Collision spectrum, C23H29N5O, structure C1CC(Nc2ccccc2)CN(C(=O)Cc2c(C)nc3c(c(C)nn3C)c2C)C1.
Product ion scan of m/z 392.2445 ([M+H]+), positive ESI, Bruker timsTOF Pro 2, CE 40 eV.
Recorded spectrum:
          n mass/charge   Intensity  Annotation
          1     84.0814        0.26     C5H10N+
          2    188.1185        1.00   C11H14N3+
          3    216.1135        0.24  C12H14N3O+
          4    299.1869        0.05  C17H23N4O+
          5    392.2445        0.03  C23H30N5O+
Collision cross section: 199.3
